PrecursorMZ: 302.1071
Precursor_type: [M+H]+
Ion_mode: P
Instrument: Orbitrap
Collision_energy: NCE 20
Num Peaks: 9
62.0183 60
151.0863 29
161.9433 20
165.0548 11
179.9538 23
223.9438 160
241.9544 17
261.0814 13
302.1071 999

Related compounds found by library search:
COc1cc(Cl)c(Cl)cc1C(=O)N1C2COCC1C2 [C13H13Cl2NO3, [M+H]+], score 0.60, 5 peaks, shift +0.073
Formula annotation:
C14H15N5OS
Which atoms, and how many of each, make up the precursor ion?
C14H16N5OS+
